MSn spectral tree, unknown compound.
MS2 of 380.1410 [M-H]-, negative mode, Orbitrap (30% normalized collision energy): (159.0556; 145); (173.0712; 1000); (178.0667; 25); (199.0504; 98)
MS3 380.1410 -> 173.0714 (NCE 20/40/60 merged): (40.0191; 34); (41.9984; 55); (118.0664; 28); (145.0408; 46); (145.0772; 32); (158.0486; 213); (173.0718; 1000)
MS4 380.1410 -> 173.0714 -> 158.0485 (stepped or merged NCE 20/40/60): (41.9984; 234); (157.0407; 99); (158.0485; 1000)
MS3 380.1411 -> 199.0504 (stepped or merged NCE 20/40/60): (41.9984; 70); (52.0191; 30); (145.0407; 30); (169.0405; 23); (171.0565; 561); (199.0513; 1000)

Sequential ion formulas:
C21H19FN3O3- -(C11H10FNO2)-> C10H9N2O- -(CH3)-> C9H6N2O-
C21H19FN3O3- -(C10H12FNO)-> C11H7N2O2-
{"formula": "C21H20FN3O3", "smiles": "c1ccc2nc(C)n(CC(=O)NC3CCc4cc(F)c(OC)cc43)c(=O)c2c1"}
